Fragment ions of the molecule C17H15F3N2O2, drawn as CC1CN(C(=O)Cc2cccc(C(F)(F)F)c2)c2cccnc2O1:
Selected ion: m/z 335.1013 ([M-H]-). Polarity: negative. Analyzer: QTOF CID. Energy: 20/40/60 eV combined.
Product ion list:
97.0080  4%; 108.0329  14%; 149.0714  21%; 165.0146  9%
185.0220  100%
CCS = 177.1
